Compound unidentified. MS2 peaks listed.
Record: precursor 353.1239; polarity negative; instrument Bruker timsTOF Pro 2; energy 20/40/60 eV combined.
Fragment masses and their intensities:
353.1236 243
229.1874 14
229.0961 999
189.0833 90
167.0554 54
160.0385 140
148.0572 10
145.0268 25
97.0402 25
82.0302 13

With [M-H]- as the ion type, we get M = 353.1239 + 1.0073 = 354.1312.
Considering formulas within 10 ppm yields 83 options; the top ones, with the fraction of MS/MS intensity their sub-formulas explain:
C11H15FN10O3 -0.2 ppm, 99%
C12H19N8O3P -1.7 ppm, 99%
C13H19ClN8O2 -2.2 ppm, 99%
C16H17F3N4O2 +2.3 ppm, 99%
C14H14N10O2 +3.0 ppm, 99%
Coverage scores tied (C16H17F3N4O2, C14H14N10O2); formula set to C16H17F3N4O2 (+2.3 ppm, RDBE 9).
Here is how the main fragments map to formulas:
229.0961 C11H12F3N2-, loss of C5H4N2O2
189.0833 C11H10FN2-, loss of C5H6F2N2O2
160.0385 C7H5F3N-, loss of C9H11N3O2
Matched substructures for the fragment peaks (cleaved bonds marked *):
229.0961 *N1CCN(c2ccc(C(F)(F)F)cc2)CC1
160.0385 *N(*)c1ccc(C(F)(F)F)cc1
Compound: N-(5-methyl-1,2-oxazol-3-yl)-4-[4-(trifluoromethyl)phenyl]piperazine-1-carboxamide. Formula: C16H17F3N4O2. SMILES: Cc1cc(NC(=O)N2CCN(c3ccc(C(F)(F)F)cc3)CC2)no1.
